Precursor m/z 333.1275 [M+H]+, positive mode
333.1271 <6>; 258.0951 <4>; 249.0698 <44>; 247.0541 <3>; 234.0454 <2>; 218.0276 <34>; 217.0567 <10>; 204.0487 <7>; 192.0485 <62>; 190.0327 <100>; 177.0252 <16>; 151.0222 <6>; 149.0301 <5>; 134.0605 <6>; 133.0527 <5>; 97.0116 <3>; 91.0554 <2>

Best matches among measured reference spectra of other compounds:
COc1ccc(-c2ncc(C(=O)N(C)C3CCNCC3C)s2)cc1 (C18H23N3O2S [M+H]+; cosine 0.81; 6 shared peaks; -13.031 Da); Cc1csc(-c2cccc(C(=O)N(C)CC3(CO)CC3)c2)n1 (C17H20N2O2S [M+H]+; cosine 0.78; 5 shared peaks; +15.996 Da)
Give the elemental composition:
C17H20N2O3S
Peak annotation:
249.0698 C12H13N2O2S+, 192.0485 C10H10NOS+, 190.0327 C10H8NOS+
Which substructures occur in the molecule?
amide; alcohol; methoxy; benzene ring; thiazole
Q: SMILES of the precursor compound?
COc1ccc(-c2ncc(C(=O)N(C)CC3(CO)CC3)s2)cc1
Instrument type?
Bruker timsTOF Pro 2
Which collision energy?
40 eV
CCS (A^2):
181.5
